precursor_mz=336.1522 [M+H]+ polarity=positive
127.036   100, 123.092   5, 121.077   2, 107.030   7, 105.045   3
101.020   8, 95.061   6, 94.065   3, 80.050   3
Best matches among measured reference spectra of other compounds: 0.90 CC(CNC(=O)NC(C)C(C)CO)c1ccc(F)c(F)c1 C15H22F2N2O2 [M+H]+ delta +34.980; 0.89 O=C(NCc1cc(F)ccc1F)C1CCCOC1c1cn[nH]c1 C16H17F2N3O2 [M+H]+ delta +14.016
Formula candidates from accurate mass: C17H19F2N3O2 (+1.2 ppm), C14H23ClF5N (+3.0 ppm), C12H17F4N7 (-9.6 ppm); 46 CHNOPSFCl formulas within 10 ppm
Molecular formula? C17H19F2N3O2
Fragmentation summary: 127.036 C7H5F2+; 95.061 C5H7N2+
Name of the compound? rac-(5R,7S)-N-[(2,5-difluorophenyl)methyl]-2,5,7-trimethyl-2H,4H,5H,7H-pyrano[3,4-c]pyrazole-3-carboxamide
Predicted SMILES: Cn1nc2c(c1C(=O)NCc1cc(F)ccc1F)CC(C)OC2C
Which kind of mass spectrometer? Bruker timsTOF Pro 2
Collision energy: 60 eV
Collision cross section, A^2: 180.7
